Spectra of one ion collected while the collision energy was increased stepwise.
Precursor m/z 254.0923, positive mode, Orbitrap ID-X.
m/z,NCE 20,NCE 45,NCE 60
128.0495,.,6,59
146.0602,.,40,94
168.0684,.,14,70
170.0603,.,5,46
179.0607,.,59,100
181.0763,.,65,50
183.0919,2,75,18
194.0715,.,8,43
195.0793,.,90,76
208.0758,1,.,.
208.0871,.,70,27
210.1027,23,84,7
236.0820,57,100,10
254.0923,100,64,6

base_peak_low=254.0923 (C14H12N3O2+); base_peak_high=179.0607 (C12H7N2+)
1. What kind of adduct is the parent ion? [M+H]+
2. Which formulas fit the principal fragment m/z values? 236.0820 C14H10N3O+; 210.1027 C13H12N3+; 208.0871 C13H10N3+; 194.0715 C12H8N3+; 179.0607 C12H7N2+
3. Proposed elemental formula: C14H11N3O2
4. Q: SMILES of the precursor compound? Cn1nc(C(=O)O)c2c(-c3ccccc3)ccnc21
5. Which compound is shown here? 1-methyl-4-phenyl-1H-pyrazolo[3,4-b]pyridine-3-carboxylic acid
